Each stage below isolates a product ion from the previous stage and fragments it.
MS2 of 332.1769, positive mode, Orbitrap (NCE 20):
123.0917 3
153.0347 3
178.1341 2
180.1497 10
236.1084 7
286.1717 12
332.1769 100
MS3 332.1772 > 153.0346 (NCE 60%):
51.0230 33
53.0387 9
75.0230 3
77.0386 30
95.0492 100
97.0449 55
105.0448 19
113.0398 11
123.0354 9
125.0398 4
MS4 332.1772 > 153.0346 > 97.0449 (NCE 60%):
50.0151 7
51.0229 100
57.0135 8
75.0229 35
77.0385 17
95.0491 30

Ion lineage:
C18H23FN3O2+ -(C10H17N3)-> C8H6FO2+ -(C2O2)-> C6H6F+
What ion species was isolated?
[M+H]+
Top-ranked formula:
C18H22FN3O2
Suggested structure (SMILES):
C(=O)(O)C(c1ccccc1F)N1CCC(c2cnn(CC)c2)CC1
